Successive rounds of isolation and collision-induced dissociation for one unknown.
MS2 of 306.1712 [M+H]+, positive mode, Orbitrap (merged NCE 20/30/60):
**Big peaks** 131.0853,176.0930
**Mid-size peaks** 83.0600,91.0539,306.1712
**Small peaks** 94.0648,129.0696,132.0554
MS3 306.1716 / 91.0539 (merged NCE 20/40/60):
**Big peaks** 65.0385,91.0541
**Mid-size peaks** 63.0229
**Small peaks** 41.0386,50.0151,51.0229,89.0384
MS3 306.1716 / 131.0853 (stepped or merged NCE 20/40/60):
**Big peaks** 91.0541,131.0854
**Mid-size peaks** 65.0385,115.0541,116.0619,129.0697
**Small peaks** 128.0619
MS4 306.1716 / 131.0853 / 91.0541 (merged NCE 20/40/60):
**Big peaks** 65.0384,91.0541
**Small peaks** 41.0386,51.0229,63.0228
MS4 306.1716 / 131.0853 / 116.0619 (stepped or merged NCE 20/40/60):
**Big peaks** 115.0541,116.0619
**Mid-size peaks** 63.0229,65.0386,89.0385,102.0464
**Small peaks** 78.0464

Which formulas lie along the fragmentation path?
C18H20N5+, minus C11H13N5 gives C7H7+
C18H20N5+, minus C8H9N5 gives C10H11+, minus C3H4 gives C7H7+
C18H20N5+, minus C8H9N5 gives C10H11+, minus CH3 gives C9H8+
1. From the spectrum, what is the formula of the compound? C18H19N5
2. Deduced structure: Cc1cnn(-c2cc(NC3CCCc4ccccc43)ncn2)c1
3. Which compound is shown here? 6-(4-methyl-1H-pyrazol-1-yl)-N-(1,2,3,4-tetrahydronaphthalen-1-yl)pyrimidin-4-amine
